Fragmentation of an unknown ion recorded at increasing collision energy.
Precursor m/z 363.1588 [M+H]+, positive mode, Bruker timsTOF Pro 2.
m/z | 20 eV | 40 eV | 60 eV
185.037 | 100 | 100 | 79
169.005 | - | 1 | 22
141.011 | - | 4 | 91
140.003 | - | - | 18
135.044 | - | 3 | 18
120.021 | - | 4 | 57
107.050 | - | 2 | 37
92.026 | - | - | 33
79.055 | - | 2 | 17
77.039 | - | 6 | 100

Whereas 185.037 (C9H10ClO2+) is the most intense fragment under gentle conditions, 77.039 (C6H5+) prevails under harsh ones.
Q: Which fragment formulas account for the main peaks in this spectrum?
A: 185.037 C9H10ClO2+, 169.005 C8H6ClO2+, 141.011 C7H6ClO+, 135.044 C8H7O2+, 107.050 C7H7O+, 79.055 C6H7+, 77.039 C6H5+
Q: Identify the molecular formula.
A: C18H23ClN4O2
Q: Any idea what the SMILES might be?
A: COc1cc(CNC2CCN(c3ncccn3)CC2)cc(Cl)c1OC
